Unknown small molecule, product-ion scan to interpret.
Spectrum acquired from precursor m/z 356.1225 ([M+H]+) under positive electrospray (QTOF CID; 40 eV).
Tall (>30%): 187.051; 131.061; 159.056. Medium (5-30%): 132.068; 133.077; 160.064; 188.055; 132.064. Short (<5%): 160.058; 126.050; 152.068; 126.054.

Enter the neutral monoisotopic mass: 355.1144. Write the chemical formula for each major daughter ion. 159.056 C9H7N2O+, 152.068 C6H9F3N+, 132.068 C8H8N2+, 126.054 C6H8NO2+. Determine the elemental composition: C16H16F3N3O3. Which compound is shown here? 2-(2-oxo-1,2-dihydroquinoxalin-1-yl)-N-(oxolan-3-yl)-N-(2,2,2-trifluoroethyl)acetamide. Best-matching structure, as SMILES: O=C(Cn1c(=O)cnc2ccccc21)N(CC(F)(F)F)C1CCOC1.
